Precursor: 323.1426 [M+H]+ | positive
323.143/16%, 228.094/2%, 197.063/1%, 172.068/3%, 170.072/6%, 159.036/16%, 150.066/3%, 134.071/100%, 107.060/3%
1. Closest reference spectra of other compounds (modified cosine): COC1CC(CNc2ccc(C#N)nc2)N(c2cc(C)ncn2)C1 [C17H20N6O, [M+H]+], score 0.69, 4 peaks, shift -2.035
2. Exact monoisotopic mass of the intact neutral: 322.1354
3. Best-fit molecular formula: C14H16F2N6O
4. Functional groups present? amide; pyrazole
5. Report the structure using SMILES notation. CN(C(=O)c1cn(C)nc1C(F)F)C1CN(c2cnccn2)C1
6. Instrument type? Orbitrap ID-X
7. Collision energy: 30% (normalized)
